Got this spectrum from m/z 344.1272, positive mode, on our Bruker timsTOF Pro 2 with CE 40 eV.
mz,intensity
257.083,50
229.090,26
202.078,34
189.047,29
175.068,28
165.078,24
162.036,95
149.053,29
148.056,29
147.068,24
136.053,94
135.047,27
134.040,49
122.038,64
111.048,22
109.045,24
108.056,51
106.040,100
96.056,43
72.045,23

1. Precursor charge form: [M+H]+
2. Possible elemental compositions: C8H19F5N5O2P (+0.8 ppm), C15H14FN7O2 (+1.8 ppm), C11H22FN3O6S (-4.1 ppm), C10H20F2N5O4P (-6.3 ppm), C16H19F2NO5 (-9.3 ppm); 69 CHNOPSFCl formulas within 10 ppm
3. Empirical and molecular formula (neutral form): C15H14FN7O2
4. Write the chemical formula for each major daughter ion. 109.045 C7H6F+, 108.056 C5H6N3+, 106.040 C5H4N3+, 96.056 C4H6N3+, 72.045 C3H6NO+
5. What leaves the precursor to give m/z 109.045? C8H9N7O2
6. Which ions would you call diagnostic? 109.045 = fluorobenzyl
7. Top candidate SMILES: CNC(=O)Cn1cc(NC(=O)c2cn(-c3ccc(F)cc3)nn2)cn1
